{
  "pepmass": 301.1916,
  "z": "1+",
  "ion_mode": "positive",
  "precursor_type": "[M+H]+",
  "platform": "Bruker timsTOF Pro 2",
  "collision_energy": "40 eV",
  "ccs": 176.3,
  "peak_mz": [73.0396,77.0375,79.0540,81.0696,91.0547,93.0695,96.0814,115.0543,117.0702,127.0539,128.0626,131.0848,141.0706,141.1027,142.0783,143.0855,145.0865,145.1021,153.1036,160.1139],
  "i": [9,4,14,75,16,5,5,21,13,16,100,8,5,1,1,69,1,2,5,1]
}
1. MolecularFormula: C18H24N2O2
2. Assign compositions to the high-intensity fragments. 143.0855 C11H11+; 128.0626 C10H8+; 127.0539 C10H7+; 117.0702 C9H9+; 115.0543 C9H7+; 91.0547 C7H7+; 81.0696 C6H9+; 79.0540 C6H7+
3. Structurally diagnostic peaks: 91.0547 = benzyl/tropylium
4. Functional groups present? urea; benzene ring
5. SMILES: O=C(NCC1CCOC1c1ccccc1)NC1C=CCCC1
6. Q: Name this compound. 1-(cyclohex-2-en-1-yl)-3-{[(2R,3S)-2-phenyloxolan-3-yl]methyl}urea
